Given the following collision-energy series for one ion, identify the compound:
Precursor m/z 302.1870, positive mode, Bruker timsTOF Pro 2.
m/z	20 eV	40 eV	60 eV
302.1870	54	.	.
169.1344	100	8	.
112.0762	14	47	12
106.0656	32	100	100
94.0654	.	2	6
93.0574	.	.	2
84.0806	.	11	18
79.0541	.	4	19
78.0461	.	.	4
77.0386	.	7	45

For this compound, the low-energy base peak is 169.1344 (C9H17N2O+) and the high-energy base peak is 106.0656 (C7H8N+).
adduct: [M+H]+
fragments: 169.1344 C9H17N2O+; 112.0762 C6H10NO+; 106.0656 C7H8N+; 84.0806 C5H10N+; 79.0541 C6H7+; 77.0386 C6H5+
formula: C17H23N3O2
smiles: C(Nc1ccccc1)C(=O)N1CCC(C(=O)NC2CC2)CC1
